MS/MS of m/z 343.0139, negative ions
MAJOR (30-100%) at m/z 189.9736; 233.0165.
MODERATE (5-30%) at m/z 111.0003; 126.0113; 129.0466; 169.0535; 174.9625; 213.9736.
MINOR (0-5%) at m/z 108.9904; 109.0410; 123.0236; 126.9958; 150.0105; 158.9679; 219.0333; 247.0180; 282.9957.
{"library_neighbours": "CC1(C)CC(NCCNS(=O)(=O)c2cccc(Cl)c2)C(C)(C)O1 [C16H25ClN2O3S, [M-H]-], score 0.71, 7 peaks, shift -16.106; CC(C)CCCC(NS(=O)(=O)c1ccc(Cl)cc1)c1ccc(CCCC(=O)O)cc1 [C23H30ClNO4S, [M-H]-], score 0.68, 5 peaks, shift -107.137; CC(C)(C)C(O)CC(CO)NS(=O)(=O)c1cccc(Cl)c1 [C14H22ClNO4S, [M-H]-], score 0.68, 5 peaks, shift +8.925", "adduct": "[M-H]-", "formula": "C11H12ClF3N2O3S", "fragments": "213.9736 C8H5ClNO2S-; 189.9736 C6H5ClNO2S-; 174.9625 C6H4ClO2S-", "smiles": "O=C(CC(F)(F)F)NCCNS(=O)(=O)c1cccc(Cl)c1", "instrument": "Bruker timsTOF Pro 2", "collision_energy": "40 eV", "ccs": "170.9"}
